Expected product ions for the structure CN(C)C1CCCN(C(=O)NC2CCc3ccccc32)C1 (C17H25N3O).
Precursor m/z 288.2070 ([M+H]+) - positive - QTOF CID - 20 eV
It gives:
m/z 172.1452 (100) 288.2075 (58) 117.0701 (37) 127.0870 (26) 84.0808 (25) 155.1183 (17) 243.1500 (6) 129.1391 (2)
Ion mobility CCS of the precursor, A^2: 170.5
